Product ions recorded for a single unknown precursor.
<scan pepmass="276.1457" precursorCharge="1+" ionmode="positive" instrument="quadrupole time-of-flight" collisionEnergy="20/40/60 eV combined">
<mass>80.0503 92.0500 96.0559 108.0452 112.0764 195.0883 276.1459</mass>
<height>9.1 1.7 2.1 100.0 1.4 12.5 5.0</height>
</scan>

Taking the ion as [M+H]+, the neutral mass is 276.1457 - 1.0073 = 275.1384 Da.
10 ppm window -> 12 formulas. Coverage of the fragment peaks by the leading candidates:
C13H17N5O2 +0.7 ppm, 100%
C10H18FN5O3 -3.4 ppm, 100%
C8H18ClN9 +3.8 ppm, 99%
C11H22N3O3P -5.3 ppm, 100%
Same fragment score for C13H17N5O2 and C10H18FN5O3; reported formula C13H17N5O2 (error +0.7 ppm, RDBE 8).
Interpreting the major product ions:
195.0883 C8H11N4O2+, loss of C5H7N
108.0452 C6H6NO+, loss of C7H12N4O
80.0503 C5H6N+, loss of C8H12N4O2
Substructure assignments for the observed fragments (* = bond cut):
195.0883 *C(=O)N1CC(OC)C(c2c[nH]nn2)C1
108.0452 *C(=O)c1cccn1C
80.0503 *c1cccn1C
Solution: 4-[(3S,4S)-4-methoxy-1-(1-methyl-1H-pyrrole-2-carbonyl)pyrrolidin-3-yl]-1H-1,2,3-triazole (C13H17N5O2), SMILES COC1CN(C(=O)c2cccn2C)CC1c1c[nH]nn1.
